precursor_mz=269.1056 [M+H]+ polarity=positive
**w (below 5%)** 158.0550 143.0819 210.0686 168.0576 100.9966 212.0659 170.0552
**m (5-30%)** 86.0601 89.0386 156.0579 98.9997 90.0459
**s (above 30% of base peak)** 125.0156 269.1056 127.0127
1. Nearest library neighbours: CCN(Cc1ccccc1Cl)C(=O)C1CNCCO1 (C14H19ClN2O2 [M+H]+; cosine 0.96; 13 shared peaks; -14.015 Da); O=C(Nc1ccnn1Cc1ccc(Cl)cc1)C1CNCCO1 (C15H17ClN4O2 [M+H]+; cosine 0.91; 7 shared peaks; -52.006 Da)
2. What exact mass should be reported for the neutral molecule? 268.0979
3. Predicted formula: C13H17ClN2O2
4. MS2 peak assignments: 125.0156 C7H6Cl+; 89.0386 C7H5+; 86.0601 C4H8NO+
5. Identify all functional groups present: amide, secondary amine, benzene ring, morpholine, aryl chloride
6. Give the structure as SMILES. CN(Cc1ccccc1Cl)C(=O)C1CNCCO1
7. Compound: N-[(2-chlorophenyl)methyl]-N-methylmorpholine-2-carboxamide
8. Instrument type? Bruker timsTOF Pro 2
9. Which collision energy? 20/40/60 eV combined
10. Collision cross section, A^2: 159.2
